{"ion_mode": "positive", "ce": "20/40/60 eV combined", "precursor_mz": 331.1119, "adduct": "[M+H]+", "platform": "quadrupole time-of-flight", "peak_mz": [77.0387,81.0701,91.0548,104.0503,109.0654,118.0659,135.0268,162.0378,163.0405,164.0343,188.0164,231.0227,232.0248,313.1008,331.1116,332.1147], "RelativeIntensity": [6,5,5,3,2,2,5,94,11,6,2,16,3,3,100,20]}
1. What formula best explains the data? C17H18N2O3S
2. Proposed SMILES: C1CCCC(NC(=O)c2cc(-c3ccccc3)ns2)C1C(=O)O
3. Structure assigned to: rac-(1R,2S)-2-(3-phenyl-1,2-thiazole-5-amido)cyclohexane-1-carboxylic acid
